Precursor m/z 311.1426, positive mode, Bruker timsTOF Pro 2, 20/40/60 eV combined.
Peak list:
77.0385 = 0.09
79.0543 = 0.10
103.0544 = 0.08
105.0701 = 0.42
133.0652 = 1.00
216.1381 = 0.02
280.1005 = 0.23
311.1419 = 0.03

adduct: [M+H]+
formula: C15H22N2O3S
groups: amide, sulfonamide, benzene ring, pyrrolidine
smiles: CNS(=O)(=O)CC1CCCN1C(=O)c1ccc(C)c(C)c1
